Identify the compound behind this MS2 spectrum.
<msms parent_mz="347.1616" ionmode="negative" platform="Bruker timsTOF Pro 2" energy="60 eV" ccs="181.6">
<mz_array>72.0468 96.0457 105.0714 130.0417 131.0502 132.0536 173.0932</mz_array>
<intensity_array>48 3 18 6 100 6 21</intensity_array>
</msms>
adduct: [M-H]-
formula: C18H24N2O5
smiles: CC(=O)N(CC(=O)O)CC1CN(C(=O)Cc2ccccc2C)CCO1
